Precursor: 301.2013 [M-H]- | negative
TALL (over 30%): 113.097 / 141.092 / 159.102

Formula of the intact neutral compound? C16H30O5
Which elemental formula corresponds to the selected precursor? C16H29O5-
Label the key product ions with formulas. 159.102 C8H15O3-, 141.092 C8H13O2-, 113.097 C7H13O-
Based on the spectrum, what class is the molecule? Fatty acids and conjugates
Resolved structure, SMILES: CC(C)(CCCCOCCCCC(C)(C)C(=O)O)C(=O)O
Record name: Gemcabene
Instrument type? Orbitrap ID-X
Which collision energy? NCE 60%
